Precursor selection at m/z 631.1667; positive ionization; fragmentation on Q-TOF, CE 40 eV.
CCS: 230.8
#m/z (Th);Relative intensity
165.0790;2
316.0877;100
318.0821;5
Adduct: [2M+H]+
Formula: C14H13N5O2S
Smiles: n12c(nnc1CNC(=O)c1cc(-c3cccs3)on1)CCC2
